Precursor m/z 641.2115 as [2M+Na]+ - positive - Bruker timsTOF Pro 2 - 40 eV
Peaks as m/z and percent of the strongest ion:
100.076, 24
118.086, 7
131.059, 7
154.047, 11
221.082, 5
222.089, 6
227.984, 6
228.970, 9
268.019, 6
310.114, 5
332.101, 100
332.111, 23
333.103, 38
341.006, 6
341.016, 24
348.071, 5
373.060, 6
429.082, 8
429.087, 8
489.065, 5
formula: C17H15N3O3
groups: amide, aniline nitrogen, nitrile, benzene ring
smiles: N#Cc1cccc(NCC(=O)Nc2ccc3c(c2)OCCO3)c1
